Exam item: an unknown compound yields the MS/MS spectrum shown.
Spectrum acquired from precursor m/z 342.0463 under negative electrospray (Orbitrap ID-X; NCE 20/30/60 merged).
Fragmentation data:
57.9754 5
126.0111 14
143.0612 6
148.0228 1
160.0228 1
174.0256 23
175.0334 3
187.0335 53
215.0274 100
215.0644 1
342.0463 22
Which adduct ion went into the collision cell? [M-H]-. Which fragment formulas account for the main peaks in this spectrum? 187.0335 C10H7N2S-; 174.0256 C9H6N2S-; 126.0111 C6H5ClN-. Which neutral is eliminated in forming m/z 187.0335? C7H6ClNO. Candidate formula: C17H14ClN3OS. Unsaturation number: 12. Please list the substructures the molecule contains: amide; thioether; benzene ring; imidazole; aryl chloride. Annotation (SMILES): c1ccc(-c2cnc(SCC(=O)Nc3cccc(Cl)c3)[nH]2)cc1.
